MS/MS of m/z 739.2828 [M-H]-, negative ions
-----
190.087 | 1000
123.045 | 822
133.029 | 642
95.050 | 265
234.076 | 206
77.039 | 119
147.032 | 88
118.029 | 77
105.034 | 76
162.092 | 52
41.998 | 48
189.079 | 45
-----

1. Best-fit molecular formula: C37H48N4O8S2
2. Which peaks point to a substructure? 41.998 = cyanate
3. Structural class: Organic acids and derivatives > Carboxylic acids and derivatives > Amino acids, peptides, and analogues
4. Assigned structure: CCCCC1(CCCC)CN(c2ccccc2)c2cc(SC)c(OCC(=O)NC(C(=O)NC(CC)C(=O)O)c3ccc(O)cc3)cc2S(=O)(=O)N1
5. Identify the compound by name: Odevixibat
6. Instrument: Orbitrap ID-X, MSn scans merged into one pseudo-MS2
7. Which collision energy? NCE 20/30/40/60 merged
